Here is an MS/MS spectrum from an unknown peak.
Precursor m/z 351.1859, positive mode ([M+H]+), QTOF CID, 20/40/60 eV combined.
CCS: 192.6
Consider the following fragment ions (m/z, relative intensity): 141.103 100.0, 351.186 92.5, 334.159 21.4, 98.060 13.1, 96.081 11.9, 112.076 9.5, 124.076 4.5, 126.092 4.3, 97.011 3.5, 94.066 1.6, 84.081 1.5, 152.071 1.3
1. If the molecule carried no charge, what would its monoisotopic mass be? 350.1776
2. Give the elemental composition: C17H26N4O2S
3. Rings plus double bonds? 7
4. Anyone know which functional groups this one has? amide; tertiary amine; piperidine; piperazine; thiophene
5. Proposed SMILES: NC(=O)C1CCN(CC(=O)N2CCN(Cc3ccsc3)CC2)CC1
